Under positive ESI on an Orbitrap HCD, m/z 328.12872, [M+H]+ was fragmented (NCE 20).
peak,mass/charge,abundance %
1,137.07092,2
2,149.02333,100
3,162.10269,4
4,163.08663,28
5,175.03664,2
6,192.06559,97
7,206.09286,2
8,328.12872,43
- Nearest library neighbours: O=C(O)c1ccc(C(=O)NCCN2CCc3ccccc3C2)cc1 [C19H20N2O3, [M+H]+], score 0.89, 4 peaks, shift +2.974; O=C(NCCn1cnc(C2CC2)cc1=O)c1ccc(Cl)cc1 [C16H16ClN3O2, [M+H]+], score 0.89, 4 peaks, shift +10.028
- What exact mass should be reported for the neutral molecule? 327.1219
- Proposed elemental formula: C17H17N3O4
- Can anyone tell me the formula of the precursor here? C17H18N3O4+
- Structure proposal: O=C(NCCn1nc(C2CC2)ccc1=O)c1ccc2c(c1)OCO2
